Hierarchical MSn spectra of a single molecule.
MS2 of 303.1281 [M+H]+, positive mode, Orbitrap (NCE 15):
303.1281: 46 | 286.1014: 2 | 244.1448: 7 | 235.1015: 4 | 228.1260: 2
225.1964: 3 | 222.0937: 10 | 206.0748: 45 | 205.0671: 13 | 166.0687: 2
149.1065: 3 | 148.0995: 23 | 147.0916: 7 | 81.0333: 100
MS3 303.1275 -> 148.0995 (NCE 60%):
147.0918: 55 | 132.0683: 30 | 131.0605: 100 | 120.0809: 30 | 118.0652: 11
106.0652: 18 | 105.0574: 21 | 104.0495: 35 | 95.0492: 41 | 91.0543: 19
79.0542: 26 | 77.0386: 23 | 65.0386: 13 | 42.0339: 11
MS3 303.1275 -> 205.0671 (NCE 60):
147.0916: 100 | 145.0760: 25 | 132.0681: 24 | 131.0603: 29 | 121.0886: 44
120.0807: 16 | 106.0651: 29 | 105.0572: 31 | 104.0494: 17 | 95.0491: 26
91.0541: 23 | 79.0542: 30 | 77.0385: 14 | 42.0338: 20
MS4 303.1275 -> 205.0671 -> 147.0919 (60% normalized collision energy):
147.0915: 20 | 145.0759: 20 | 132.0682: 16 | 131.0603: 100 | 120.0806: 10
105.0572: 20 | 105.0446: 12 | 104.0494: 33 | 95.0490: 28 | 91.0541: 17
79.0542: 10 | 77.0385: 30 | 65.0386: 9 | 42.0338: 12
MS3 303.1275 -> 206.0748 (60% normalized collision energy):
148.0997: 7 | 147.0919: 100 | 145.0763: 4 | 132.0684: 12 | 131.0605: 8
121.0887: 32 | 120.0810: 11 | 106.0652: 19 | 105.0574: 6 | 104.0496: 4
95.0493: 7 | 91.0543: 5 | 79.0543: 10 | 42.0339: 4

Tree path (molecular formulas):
C15H19N4OS+ -(C6H7N2OS)-> C9H12N2+
C15H19N4OS+ -(C5H7NO)-> C10H12N3S+
1. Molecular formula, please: C15H18N4OS
2. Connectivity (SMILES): CN(C)c1ccc(C=NNC(=S)NCc2ccco2)cc1
